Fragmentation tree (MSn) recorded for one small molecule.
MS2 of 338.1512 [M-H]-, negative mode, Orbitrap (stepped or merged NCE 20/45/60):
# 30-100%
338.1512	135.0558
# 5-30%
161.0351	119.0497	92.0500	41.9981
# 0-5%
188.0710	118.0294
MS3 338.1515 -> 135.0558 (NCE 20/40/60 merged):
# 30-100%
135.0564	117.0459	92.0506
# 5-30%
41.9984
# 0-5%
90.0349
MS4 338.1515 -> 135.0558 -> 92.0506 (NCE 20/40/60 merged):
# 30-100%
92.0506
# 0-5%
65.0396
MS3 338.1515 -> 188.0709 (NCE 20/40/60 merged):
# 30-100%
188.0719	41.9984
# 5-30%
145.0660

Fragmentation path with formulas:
C19H20N3O3- -(C12H13NO2)-> C7H7N2O- -(CHNO)-> C6H6N-
C19H20N3O3- -(C8H10N2O)-> C11H10NO2-
Question: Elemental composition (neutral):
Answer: C19H21N3O3
Question: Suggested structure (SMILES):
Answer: COc1ccc(C2CCN(C(=O)Nc3ccc(C(N)=O)cc3)C2)cc1
